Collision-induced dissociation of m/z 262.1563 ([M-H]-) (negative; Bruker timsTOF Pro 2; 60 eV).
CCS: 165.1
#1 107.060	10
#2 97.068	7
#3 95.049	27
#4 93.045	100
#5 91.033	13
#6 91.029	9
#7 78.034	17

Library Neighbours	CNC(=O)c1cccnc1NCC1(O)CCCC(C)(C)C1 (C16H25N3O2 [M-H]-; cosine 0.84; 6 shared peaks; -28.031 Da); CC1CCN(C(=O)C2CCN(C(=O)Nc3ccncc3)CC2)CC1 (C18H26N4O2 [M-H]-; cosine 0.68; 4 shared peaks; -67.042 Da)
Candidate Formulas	C14H21N3O2 (+0.8 ppm), C9H22ClN7 (+4.0 ppm), C12H26NO3P (-5.5 ppm), C7H18FN9O (+6.6 ppm); 7 CHNOPSFCl formulas within 10 ppm
Formula	C14H21N3O2
Fragments	107.060 C6H7N2-; 95.049 C6H7O-; 93.045 C5H5N2-; 91.029 C5H3N2-; 78.034 C5H4N-
Smiles	CNC(=O)c1cccnc1NCC1(O)CCCCC1
Name	2-{[(1-hydroxycyclohexyl)methyl]amino}-N-methylpyridine-3-carboxamide
